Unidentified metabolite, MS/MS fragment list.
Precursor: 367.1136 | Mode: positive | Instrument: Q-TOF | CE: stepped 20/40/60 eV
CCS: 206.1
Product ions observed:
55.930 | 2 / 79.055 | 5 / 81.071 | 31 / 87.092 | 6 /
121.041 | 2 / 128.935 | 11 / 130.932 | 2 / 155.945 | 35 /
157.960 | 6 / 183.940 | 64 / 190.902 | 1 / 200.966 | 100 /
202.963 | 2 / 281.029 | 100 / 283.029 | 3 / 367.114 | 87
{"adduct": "[M+H]+", "neutral_mass": "366.1055", "precursor_ion": "C16H24BrN4O+", "fragments": "281.029 C12H14BrN2O+, 200.966 C6H6BrN2O+, 183.940 C6H3BrNO+", "formula": "C16H23BrN4O", "rdbe": "7", "groups": "amide; secondary amine; tertiary amine; pyridine; piperazine; aryl bromide", "smiles": "O=C(NC1CCC(N2CCNCC2)CC1)c1ccncc1Br"}
